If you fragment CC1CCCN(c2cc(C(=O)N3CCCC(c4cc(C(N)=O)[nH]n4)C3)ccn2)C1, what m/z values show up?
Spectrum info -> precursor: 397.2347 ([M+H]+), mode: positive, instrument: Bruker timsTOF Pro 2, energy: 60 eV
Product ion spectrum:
Strong [30-100%] at m/z 175.124; 173.108; 148.113; 146.096.
Medium [5-30%] at m/z 380.209; 203.119; 158.089; 145.077; 133.081; 133.041; 132.074; 119.065; 107.063; 98.098; 94.066; 80.051; 78.036.
Weak [0-5%] at m/z 338.162.
